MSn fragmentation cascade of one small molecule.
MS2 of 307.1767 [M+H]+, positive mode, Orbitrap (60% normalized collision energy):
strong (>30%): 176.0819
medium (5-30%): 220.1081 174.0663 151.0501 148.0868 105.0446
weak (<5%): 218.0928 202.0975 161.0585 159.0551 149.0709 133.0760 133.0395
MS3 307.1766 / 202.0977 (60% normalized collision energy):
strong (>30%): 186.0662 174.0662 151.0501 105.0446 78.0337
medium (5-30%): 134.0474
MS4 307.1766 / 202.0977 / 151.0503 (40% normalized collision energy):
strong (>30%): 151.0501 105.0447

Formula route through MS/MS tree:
C15H23N4O3+, minus C4H11NO2 gives C11H12N3O+
Q: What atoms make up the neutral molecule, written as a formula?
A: C15H22N4O3
Q: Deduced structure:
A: Cc1nc(N2CCOCC2)ccc1NC(=O)N1CC(CO)C1
